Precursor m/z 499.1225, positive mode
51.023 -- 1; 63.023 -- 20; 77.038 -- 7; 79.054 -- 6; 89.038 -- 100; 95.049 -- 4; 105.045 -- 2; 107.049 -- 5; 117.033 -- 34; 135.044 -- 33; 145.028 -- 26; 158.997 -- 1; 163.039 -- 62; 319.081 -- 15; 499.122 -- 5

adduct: [M+H-H2O]+
neutral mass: 516.1268
candidate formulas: C30H20N4O3S (+0.3 ppm), C26H24F3N2O2PS (+1.9 ppm), C25H24O12 (-1.9 ppm), C22H16F4N8O3 (-4.6 ppm), C22H33Cl2F2O3PS (+4.8 ppm); 285 CHNOPSFCl formulas within 5 ppm
formula: C25H24O12
precursor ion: C25H23O11+
fragments: 319.081 C16H15O7+, 163.039 C9H7O3+, 145.028 C9H5O2+, 135.044 C8H7O2+, 117.033 C8H5O+, 89.038 C7H5+, 77.038 C6H5+, 63.023 C5H3+
rdbe: 14
np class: Shikimates and Phenylpropanoids > Phenylpropanoids (C6-C3)
groups: carboxylic acid, ester, phenol, alcohol, benzene ring
smiles: O=C(C=Cc1ccc(O)c(O)c1)OC1CC(O)(C(=O)O)CC(OC(=O)C=Cc2ccc(O)c(O)c2)C1O
name: Dicaffeoylquinic acid
reported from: Ipomoea batatas, Solidago canadensis, among others
instrument: Orbitrap ID-X, MSn scans merged into one pseudo-MS2
collision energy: merged NCE 20/30/40/60
